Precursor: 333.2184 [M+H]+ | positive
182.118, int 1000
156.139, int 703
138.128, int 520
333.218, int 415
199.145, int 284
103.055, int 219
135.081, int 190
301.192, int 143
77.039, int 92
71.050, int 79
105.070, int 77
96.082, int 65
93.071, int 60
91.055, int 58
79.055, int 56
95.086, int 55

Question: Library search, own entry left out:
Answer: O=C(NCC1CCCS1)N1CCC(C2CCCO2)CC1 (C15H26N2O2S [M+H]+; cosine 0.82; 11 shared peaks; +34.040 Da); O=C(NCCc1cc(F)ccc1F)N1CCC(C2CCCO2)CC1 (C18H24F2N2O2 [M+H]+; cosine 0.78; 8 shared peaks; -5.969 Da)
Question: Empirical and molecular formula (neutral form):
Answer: C19H28N2O3
Question: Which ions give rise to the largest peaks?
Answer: 182.118 C10H16NO2+; 156.139 C9H18NO+; 138.128 C9H16N+
Question: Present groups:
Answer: methoxy, urea, benzene ring, piperidine
Question: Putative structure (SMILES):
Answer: COCC(NC(=O)N1CCC(C2CCCO2)CC1)c1ccccc1
Question: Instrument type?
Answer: Bruker timsTOF Pro 2
Question: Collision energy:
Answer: stepped 20/40/60 eV
Question: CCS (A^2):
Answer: 186.2
